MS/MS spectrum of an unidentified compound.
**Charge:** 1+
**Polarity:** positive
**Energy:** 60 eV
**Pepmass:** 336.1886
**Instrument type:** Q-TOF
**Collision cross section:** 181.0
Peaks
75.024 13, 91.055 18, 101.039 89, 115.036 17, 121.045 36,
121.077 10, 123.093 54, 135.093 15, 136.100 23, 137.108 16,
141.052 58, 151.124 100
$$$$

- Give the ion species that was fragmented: [M+H]+
- What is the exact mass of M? 335.1809
- Annotated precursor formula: C18H24F2N3O+
- Write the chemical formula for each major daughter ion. 141.052 C8H7F2+; 137.108 C8H13N2+; 115.036 C6H5F2+
- The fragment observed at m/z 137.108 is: C8H13N2+
- Identify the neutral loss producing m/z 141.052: C10H17N3O
- Proposed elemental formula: C18H23F2N3O
- Rings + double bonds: 8
- Which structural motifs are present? amide, benzene ring, pyrazole, aryl fluoride
- In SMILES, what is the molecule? Fc1cccc(C(C)NC(=O)Cc2c(CC)nn(C)c2CC)c1F
